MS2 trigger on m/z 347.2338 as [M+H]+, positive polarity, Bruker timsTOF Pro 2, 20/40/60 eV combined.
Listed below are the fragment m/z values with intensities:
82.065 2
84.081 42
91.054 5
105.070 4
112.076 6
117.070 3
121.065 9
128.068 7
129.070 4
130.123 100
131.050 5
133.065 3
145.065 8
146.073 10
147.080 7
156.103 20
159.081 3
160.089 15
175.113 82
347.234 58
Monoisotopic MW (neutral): 346.2256. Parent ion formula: C20H31N2O3+. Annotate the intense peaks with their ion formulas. 175.113 C12H15O+; 160.089 C11H12O+; 156.103 C8H14NO2+; 146.073 C10H10O+; 145.065 C10H9O+; 130.123 C7H16NO+; 121.065 C8H9O+; 84.081 C5H10N+. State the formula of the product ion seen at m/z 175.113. C12H15O+. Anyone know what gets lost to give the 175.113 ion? C8H16N2O2. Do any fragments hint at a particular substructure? 91.054 = benzyl/tropylium. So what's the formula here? C20H30N2O3. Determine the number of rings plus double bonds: 7. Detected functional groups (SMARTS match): methoxy, urea, benzene ring, pyrrolidine. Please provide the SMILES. CCOCC1CCN(C(=O)NCC2CCCc3cc(OC)ccc32)C1. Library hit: 3-(ethoxymethyl)-N-[(6-methoxy-1,2,3,4-tetrahydronaphthalen-1-yl)methyl]pyrrolidine-1-carboxamide.
